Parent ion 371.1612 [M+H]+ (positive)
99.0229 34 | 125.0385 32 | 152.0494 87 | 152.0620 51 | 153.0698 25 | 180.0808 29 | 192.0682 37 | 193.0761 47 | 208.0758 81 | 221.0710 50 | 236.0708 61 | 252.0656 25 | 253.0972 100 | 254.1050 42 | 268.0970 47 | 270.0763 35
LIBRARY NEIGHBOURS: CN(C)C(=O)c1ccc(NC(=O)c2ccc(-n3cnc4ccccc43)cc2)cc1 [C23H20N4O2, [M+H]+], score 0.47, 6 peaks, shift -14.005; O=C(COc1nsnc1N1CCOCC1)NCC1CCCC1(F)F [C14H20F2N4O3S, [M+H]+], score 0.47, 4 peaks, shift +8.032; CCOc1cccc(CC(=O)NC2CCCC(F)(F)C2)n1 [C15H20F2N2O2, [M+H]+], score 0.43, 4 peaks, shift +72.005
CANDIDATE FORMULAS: C20H22N2O5 (+2.8 ppm), C18H19FN6O2 (-3.9 ppm), C11H24F5N4O2P (-4.8 ppm); 43 CHNOPSFCl formulas within 5 ppm
FORMULA: C20H22N2O5
PRECURSOR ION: C20H23N2O5+
SMILES: COC(=O)c1c(C)nc(C)c(C(=O)OCC(C)C)c1-c1ccccc1N=O
NAME: Dehydronitrosonisoldipine
INSTRUMENT: Orbitrap ID-X, MSn scans merged into one pseudo-MS2
COLLISION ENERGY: stepped or merged NCE 20/30/40/60
